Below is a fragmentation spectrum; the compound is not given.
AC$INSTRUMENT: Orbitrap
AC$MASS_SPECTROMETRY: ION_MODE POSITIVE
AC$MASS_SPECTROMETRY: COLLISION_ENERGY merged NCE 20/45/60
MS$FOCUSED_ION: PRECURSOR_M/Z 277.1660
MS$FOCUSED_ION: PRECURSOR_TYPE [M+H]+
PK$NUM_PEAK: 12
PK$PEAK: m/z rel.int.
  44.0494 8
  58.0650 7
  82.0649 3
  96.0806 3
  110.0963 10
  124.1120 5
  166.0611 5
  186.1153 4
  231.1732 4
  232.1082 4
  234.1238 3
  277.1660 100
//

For [M+H]+ the neutral molecule weighs 277.1660 - 1.0073 = 276.1587.
Searched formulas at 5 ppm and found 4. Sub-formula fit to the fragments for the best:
C14H20N4O2 +0.4 ppm, 100%
C9H21ClN8 +3.5 ppm, 65%
C11H21FN4O3 -3.8 ppm, 65%
Unlike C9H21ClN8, C14H20N4O2 can explain m/z 231.1732, namely as C14H21N3+.
C14H20N4O2 explains the most fragment signal, so it is taken as the formula (+0.4 ppm, 7 rings plus double bonds).
Product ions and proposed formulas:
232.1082 C12H14N3O2+, loss of C2H7N
231.1732 C14H21N3+, loss of a nitro radical (NO2)
166.0611 C7H8N3O2+, loss of C7H13N
124.1120 C8H14N+, loss of C6H7N3O2
110.0963 C7H12N+, loss of C7H9N3O2
58.0650 C3H8N+, loss of C11H13N3O2
44.0494 C2H6N+, loss of C12H15N3O2
The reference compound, Cc1nc(N2CC3CCN(C)CC3C2)ccc1[N+](=O)[O-], has the formula C14H20N4O2.
